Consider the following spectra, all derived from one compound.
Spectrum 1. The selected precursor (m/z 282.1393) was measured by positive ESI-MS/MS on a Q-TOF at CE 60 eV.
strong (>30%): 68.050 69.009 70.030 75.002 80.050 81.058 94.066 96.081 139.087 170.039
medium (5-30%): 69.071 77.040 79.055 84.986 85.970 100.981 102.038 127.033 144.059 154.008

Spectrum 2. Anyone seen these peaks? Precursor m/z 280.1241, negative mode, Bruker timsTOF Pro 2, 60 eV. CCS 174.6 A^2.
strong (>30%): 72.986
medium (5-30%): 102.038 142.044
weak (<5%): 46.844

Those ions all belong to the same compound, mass 281.1320 from 282.1393 as [M+H]+; 281.1314 from 280.1241 as [M-H]-.
{"formula": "C12H19N5OS", "fragments": "from the [M+H]+ precursor, 139.087 C7H11N2O+; 96.081 C6H10N+; 94.066 C6H8N+; 70.030 C3H4NO+; 69.009 C2HN2O+", "smiles": "CC(C)c1nnc(NC(=O)NCCN2CC=CC2)s1"}
